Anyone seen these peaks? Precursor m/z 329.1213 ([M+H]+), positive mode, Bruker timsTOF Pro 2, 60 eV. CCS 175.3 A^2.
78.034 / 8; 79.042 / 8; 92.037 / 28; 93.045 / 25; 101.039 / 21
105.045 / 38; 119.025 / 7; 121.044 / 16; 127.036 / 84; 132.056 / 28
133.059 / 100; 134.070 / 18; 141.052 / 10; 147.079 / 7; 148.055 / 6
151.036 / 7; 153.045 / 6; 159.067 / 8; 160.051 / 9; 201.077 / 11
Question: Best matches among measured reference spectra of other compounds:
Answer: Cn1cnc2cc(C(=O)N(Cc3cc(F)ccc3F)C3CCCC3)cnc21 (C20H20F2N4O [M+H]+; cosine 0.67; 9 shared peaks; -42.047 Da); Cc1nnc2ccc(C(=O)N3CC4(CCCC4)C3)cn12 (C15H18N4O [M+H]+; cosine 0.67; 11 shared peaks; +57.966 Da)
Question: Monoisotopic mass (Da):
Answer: 328.1136
Question: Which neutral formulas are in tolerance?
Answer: C19H18ClFN2 (-0.7 ppm), C17H14F2N4O (+1.4 ppm), C20H13FN4 (+4.9 ppm), C14H18F2N4OS (-8.9 ppm); 63 CHNOPSFCl formulas within 10 ppm
Question: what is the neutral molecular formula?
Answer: C17H14F2N4O
Question: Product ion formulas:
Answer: 201.077 C10H9N4O+, 160.051 C8H6N3O+, 141.052 C8H7F2+, 134.070 C7H8N3+, 132.056 C7H6N3+, 127.036 C7H5F2+, 121.044 C8H6F+, 101.039 C8H5+
Question: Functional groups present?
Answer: amide, benzene ring, pyridine, aryl fluoride
Question: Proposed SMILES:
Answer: c1cc(F)c(C2CC2NC(=O)c2ccc3nnc(C)n3c2)c(F)c1
